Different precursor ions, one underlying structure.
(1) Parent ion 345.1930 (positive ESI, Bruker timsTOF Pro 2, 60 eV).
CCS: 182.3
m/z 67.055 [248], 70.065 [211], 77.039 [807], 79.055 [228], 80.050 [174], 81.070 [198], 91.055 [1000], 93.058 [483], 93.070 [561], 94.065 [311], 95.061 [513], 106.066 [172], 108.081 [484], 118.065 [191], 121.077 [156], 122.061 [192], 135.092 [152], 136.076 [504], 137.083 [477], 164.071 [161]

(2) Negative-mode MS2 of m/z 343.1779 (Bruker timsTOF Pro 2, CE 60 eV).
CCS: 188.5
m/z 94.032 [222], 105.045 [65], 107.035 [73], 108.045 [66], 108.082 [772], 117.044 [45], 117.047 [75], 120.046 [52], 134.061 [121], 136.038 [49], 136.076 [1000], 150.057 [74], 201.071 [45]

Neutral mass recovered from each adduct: 344.1857 from 345.1930 as [M+H]+; 344.1852 from 343.1779 as [M-H]-.
{"formula": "C18H24N4O3", "fragments": "from the [M-H]- precursor, 150.057 C8H8NO2-; 136.076 C8H10NO-; 134.061 C8H8NO-; 117.047 C7H5N2-; 108.082 C7H10N-", "name": "4-[(3S,4R)-3-(hydroxymethyl)-4-(1-methyl-1H-pyrazol-4-yl)pyrrolidine-1-carbonyl]-6-(propan-2-yl)pyridin-2-ol", "smiles": "CC(C)c1cc(C(=O)N2CC(CO)C(c3cnn(C)c3)C2)cc(O)n1"}
